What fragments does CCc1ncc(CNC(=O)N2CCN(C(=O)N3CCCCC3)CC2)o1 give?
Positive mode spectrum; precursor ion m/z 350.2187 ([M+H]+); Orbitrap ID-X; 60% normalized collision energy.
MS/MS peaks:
[69.070, 100]
[112.075, 83]
[110.060, 28]
[82.065, 15]
[41.038, 12]
[113.071, 11]
[70.065, 6]
[56.049, 5]
[84.080, 5]
[97.039, 5]
[85.076, 3]
[71.060, 3]
